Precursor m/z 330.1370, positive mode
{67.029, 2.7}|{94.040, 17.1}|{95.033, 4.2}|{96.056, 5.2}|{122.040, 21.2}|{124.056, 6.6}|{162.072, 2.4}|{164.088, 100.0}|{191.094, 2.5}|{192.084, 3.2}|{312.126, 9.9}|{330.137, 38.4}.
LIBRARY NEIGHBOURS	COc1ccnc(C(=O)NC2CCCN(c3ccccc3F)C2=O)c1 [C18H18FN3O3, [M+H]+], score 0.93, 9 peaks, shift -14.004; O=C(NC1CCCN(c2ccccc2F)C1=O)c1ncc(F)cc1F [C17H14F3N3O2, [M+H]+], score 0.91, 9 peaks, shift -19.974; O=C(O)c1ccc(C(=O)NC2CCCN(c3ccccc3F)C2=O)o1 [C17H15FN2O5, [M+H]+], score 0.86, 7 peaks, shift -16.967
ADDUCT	[M+H]+
NEUTRAL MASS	329.1288
FORMULA	C16H16FN5O2
PRECURSOR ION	C16H17FN5O2+
NEUTRAL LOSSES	H2O (water) to 312.126
SMILES	Nc1nccnc1C(=O)NC1CCCN(c2ccccc2F)C1=O
INSTRUMENT	Bruker timsTOF Pro 2
COLLISION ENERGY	stepped 20/40/60 eV
CCS	174.6
